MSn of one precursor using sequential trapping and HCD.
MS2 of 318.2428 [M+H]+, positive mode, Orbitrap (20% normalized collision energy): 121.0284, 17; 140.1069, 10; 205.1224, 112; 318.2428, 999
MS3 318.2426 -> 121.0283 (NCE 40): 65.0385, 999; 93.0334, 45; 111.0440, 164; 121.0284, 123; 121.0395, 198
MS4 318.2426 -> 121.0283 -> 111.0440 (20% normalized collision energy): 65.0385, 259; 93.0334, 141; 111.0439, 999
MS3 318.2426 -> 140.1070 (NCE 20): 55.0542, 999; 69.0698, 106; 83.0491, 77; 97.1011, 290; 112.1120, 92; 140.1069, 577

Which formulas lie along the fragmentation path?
C20H32NO2+ -(C13H27N)-> C7H5O2+
C20H32NO2+ -(C12H18O)-> C8H14NO+
Neutral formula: C20H31NO2. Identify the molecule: (3,5-dimethylpiperidin-1-yl)[4-(hexyloxy)phenyl]methanone. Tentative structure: O(CCCCCC)c1ccc(C(=O)N2CC(C)CC(C)C2)cc1.
